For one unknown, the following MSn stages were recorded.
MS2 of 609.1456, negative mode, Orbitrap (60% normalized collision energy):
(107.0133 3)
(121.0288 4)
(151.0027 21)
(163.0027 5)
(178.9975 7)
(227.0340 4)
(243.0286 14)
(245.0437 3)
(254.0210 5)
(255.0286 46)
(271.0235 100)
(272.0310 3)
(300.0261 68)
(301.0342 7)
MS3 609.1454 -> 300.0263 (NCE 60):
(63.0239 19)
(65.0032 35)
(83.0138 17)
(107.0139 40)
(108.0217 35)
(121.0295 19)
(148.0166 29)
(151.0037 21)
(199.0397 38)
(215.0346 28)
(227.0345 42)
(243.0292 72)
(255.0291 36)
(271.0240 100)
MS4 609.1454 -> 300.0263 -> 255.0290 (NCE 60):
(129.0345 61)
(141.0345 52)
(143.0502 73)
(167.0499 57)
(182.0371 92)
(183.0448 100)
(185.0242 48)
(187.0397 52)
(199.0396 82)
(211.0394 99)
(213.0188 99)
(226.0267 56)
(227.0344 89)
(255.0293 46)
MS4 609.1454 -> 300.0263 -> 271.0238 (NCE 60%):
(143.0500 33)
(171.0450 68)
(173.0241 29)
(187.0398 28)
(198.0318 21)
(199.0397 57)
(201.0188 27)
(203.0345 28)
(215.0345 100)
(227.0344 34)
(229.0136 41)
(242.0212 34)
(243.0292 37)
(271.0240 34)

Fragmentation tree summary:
C27H29O16- -(C12H21O9)-> C15H8O7- -(CHO2)-> C14H7O5-
C27H29O16- -(C12H21O9)-> C15H8O7- -(CHO)-> C14H7O6-
How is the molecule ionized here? [M-H]-
Molecular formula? C27H30O16
Natural-product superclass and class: Shikimates and Phenylpropanoids / Flavonoids / Flavonols
Give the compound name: RUTIN
Molecular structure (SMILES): CC1OC(OCC2OC(Oc3c(-c4ccc(O)c(O)c4)oc4cc(O)cc(O)c4c3=O)C(O)C(O)C2O)C(O)C(O)C1O
